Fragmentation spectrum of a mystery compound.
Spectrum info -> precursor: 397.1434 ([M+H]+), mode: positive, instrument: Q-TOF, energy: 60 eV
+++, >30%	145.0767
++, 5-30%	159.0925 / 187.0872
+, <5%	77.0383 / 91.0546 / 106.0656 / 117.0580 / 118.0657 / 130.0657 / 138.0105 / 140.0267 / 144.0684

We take [M+H]+, so the intact neutral weighs 397.1434 - 1.0073 = 396.1361 Da.
10 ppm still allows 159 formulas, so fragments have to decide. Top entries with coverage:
C14H21ClN10S +0.3 ppm, 100%
C16H18F2N6O4 +0.9 ppm, 100%
C18H24N2O6S +1.6 ppm, 100%
C21H21ClN4O2 +2.1 ppm, 100%
Product-ion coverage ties C21H21ClN4O2 with C14H21ClN10S; formula assigned as C21H21ClN4O2 (+2.1 ppm, RDBE 13).
Which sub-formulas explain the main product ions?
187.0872 C11H11N2O+, loss of C10H11ClN2O
159.0925 C10H11N2+, loss of C11H11ClN2O2
145.0767 C9H9N2+, loss of C12H13ClN2O2
118.0657 C8H8N+, loss of C13H14ClN3O2
106.0656 C7H8N+, loss of C14H14ClN3O2
Give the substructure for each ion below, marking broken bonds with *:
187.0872 *C(=O)CCc1nc2c(C)cccc2[nH]1
159.0925 *CCc1nc2c(C)cccc2[nH]1
145.0767 *Cc1nc2c(C)cccc2[nH]1
Formula C21H21ClN4O2 - structure Cc1cccc2[nH]c(CCC(=O)NC3CCN(c4cccc(Cl)c4)C3=O)nc12.
